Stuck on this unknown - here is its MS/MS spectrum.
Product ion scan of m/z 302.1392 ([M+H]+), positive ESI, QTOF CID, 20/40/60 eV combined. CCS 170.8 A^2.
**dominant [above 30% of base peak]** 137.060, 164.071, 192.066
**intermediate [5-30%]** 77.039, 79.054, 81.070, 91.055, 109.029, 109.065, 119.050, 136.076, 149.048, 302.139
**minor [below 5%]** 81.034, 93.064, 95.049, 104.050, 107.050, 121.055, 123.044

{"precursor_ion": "C17H20NO4+", "fragments": "192.066 C10H10NO3+, 164.071 C9H10NO2+, 137.060 C8H9O2+", "diagnostic_ions": "77.039 = phenyl", "formula": "C17H19NO4", "rdbe": "9", "smiles": "COc1ccc2c(c1)N(C(=O)c1occc1C(C)C)CCO2"}
